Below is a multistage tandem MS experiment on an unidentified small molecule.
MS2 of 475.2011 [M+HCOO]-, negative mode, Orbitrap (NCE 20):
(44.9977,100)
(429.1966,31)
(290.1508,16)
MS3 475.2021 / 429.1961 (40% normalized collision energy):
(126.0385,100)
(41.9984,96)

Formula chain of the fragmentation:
C23H31N4O5S-, minus CH2O2 gives C22H29N4O3S-
FORMULA: C22H30N4O3S
SMILES: N(CCc1sc(C)nc1C)C(=O)C(=O)NC(CN1CCOCC1)c1ccc(C)cc1
